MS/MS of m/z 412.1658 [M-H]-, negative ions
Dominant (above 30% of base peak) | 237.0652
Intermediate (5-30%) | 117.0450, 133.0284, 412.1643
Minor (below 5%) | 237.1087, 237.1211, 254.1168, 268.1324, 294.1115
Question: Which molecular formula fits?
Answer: C25H23N3O3
Question: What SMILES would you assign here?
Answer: CCc1cccc(C)c1NC(=O)COc1ccccc1C(=O)Nc1ccc(C#N)cc1
Question: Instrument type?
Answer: Orbitrap ID-X
Question: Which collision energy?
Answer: 20% (normalized)
